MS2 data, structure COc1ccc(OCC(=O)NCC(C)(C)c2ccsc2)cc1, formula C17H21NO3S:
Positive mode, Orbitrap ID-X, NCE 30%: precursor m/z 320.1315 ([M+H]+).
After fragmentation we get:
over 30%	97.0102	137.0594 [C8H9O2+]	139.0573 [C8H11S+]
5 to 30%	72.0804 [C4H10N+]	124.0515 [C7H8O2+]	165.0546 [C9H9O3+]	182.0811 [C9H12NO3+]
up to 5%	42.0337 [C2H4N+]	55.0540 [C4H7+]	84.0804 [C5H10N+]	105.0695	109.0644 [C7H9O+]	111.0259 [C6H7S+]	125.0594 [C7H9O2+]	236.1285 [C13H18NO3+]	320.1333
